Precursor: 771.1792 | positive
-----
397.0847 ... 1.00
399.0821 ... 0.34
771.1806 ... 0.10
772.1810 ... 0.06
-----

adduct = [2M+Na]+
neutral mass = 374.0946
formula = C18H16ClFN4O2
precursor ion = C36H32Cl2F2N8NaO4+
instrument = Bruker timsTOF Pro 2
collision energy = 20 eV
ccs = 244.5
